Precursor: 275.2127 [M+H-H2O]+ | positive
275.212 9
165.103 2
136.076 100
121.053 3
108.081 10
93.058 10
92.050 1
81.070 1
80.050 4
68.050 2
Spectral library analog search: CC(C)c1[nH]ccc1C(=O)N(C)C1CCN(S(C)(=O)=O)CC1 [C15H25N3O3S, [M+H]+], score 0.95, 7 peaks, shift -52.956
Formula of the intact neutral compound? C17H28N2O2
Fragmentation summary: 136.076 C8H10NO+, 108.081 C7H10N+, 93.058 C6H7N+
Structural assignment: CC(C)c1[nH]ccc1C(=O)NCC(C)(C)C1(O)CCCC1
Which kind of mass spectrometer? Bruker timsTOF Pro 2
Which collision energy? 20/40/60 eV combined
Collision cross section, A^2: 174.6
